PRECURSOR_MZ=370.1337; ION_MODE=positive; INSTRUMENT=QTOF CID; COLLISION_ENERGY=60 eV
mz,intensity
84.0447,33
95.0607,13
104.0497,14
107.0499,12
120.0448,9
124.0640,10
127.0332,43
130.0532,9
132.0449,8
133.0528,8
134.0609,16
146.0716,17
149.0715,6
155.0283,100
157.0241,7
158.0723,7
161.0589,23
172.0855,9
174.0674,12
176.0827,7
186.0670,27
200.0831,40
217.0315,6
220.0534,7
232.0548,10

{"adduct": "[M+H]+", "candidate_formulas": "C18H19N5O2S (+1.3 ppm), C10H23F3N3O6P (-3.3 ppm), C17H24ClN3O2S (-3.7 ppm), C14H19N5O7 (-5.5 ppm), C14H21F2NO8 (+7.9 ppm); 94 CHNOPSFCl formulas within 10 ppm", "formula": "C18H19N5O2S", "groups": "methoxy, thioether, benzene ring, pyrimidine", "smiles": "c1cccc(-c2nnc(SCc3nc(C)cc(O)n3)n2CC=C)c1OC"}
